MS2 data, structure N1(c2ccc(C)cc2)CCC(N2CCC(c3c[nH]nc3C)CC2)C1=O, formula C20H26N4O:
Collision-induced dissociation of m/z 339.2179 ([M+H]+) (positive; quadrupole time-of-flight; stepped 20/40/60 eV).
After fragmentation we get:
339.2183 = 100% = C20H27N4O+, 192.1498 = 89% = C11H18N3+, 174.0915 = 6% = C11H12NO+, 135.0919 = 6% = C8H11N2+, 120.0811 = 66% = C8H10N+, 118.0652 = 5% = C8H8N+, 110.0967 = 5% = C7H12N+, 91.0547 = 11% = C7H7+, 84.0811 = 6% = C5H10N+.
CCS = 193.3
